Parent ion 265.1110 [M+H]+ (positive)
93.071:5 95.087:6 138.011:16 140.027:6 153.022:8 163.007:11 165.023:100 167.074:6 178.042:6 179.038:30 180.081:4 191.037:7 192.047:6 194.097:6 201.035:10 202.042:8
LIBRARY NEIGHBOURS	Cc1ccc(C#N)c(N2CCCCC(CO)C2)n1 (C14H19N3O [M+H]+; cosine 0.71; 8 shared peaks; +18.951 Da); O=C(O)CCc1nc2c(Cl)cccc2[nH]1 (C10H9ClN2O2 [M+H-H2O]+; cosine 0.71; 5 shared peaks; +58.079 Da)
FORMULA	C14H17ClN2O
FRAGMENTS	202.042 C12H9ClN+; 201.035 C12H8ClN+; 191.037 C10H8ClN2+; 179.038 C9H8ClN2+; 165.023 C8H6ClN2+; 163.007 C8H4ClN2+; 153.022 C7H6ClN2+; 138.011 C7H5ClN+
SMILES	c1(Cl)cccc(C#N)c1N1CCCC(CCO)C1
INSTRUMENT	Bruker timsTOF Pro 2
COLLISION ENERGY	40 eV
CCS	156.0
